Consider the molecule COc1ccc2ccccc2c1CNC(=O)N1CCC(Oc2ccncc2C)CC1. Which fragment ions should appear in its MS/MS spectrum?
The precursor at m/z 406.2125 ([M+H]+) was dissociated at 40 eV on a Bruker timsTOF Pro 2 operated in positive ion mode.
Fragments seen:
- LARGE, >30%: 84.0814	110.0607	171.0812
- MEDIUM, 5-30%: 141.0708
